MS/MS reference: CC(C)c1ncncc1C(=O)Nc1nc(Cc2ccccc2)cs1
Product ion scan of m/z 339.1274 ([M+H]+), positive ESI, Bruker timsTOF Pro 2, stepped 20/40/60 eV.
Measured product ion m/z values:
70.9960 3
77.0396 3
86.0067 3
91.0548 8
94.0656 8
104.0498 6
113.0173 53
121.0766 9
131.0608 13
149.0716 42
191.0648 100
295.0908 2
322.1016 5
339.1280 59
CCS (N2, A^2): 187.2
